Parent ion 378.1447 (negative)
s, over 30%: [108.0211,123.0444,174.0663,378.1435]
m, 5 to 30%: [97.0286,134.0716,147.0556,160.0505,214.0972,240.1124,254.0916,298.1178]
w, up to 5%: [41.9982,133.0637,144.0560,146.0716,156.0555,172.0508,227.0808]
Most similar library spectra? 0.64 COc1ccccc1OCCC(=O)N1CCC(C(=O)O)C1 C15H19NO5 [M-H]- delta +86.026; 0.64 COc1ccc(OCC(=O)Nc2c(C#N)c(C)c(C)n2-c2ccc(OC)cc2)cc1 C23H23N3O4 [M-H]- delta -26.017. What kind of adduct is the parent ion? [M-H]-. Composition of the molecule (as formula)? C21H21N3O4. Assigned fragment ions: 298.1178 C16H16N3O3-; 174.0663 C9H8N3O-; 123.0444 C7H7O2-. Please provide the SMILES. COc1ccccc1OCC(=O)Nc1c(C#N)c(C)c(C)n1Cc1ccco1. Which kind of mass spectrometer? Orbitrap ID-X, MSn scans merged into one pseudo-MS2. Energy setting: stepped or merged NCE 20/30/40/60.
